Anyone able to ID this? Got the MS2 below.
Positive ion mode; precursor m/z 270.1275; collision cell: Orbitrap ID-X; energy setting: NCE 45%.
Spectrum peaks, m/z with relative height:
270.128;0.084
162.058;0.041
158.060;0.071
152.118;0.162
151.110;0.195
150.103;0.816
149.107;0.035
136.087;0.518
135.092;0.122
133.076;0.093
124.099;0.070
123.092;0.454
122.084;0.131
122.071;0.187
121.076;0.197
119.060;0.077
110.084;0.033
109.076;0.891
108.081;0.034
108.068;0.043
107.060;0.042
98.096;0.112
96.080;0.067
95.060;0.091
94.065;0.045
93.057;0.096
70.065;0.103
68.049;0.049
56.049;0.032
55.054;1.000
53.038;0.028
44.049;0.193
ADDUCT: [M+H]+
FORMULA: C12H19N3O2S
GROUPS: sulfonamide; pyrazole
SMILES: C=CCCS(=O)(=O)N1CCCc2c(cnn2C)C1
